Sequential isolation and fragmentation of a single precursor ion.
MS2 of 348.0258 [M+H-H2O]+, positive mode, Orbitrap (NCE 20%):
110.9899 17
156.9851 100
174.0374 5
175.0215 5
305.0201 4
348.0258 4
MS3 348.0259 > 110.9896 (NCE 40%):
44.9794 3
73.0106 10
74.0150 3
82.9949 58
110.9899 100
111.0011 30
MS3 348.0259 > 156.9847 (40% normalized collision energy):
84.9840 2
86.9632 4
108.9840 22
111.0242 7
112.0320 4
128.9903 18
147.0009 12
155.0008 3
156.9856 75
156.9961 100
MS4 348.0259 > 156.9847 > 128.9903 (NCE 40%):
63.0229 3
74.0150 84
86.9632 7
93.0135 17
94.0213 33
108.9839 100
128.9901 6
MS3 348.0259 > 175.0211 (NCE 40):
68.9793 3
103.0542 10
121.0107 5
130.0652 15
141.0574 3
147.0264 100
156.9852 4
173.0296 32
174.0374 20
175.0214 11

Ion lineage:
C17H12ClFNO2S+ -(C10H9NOS)-> C7H3ClFO+ -(CO)-> C6H3ClF+
C17H12ClFNO2S+ -(C7H5ClFNO)-> C10H7OS+
Which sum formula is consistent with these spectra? C17H13ClFNO3S
2D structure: O=C(NCC(O)c1ccc(-c2ccsc2)o1)c1c(F)cccc1Cl
